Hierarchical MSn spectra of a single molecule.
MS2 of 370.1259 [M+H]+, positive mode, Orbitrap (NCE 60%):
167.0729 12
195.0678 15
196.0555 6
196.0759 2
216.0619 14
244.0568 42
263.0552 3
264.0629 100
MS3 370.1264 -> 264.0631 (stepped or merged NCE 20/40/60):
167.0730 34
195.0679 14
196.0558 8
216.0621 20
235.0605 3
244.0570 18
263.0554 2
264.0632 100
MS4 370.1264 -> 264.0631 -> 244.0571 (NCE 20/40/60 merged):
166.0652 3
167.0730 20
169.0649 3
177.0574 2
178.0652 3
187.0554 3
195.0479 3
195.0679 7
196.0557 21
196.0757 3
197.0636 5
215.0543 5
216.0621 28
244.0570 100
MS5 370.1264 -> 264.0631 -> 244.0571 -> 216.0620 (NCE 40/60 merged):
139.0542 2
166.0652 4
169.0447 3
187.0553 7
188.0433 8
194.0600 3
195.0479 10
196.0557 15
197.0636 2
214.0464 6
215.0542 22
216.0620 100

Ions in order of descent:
C18H19F3NO4+ -(C4H10O3)-> C14H9F3NO+ -(FH)-> C14H8F2NO+ -(CO)-> C13H8F2N+
1. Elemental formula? C18H18F3NO4
2. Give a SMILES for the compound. O=C(OCCOCCO)c1ccccc1Nc1cccc(C(F)(F)F)c1
3. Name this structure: Etofenamate
